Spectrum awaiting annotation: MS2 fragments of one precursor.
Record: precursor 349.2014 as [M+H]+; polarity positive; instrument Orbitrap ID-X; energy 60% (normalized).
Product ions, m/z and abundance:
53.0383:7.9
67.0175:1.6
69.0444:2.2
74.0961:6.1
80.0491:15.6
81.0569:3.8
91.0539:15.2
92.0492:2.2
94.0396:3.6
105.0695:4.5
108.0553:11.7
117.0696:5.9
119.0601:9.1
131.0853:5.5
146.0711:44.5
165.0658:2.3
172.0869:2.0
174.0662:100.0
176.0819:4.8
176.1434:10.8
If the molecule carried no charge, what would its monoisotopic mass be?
348.1950
Can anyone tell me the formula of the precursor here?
C21H25N4O+
Single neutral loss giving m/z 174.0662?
C12H17N
What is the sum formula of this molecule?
C21H24N4O
How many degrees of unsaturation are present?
12
Inferred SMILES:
Cc1nc2ccnn2c(C)c1C(=O)N1CCCC(c2ccccc2)CC1
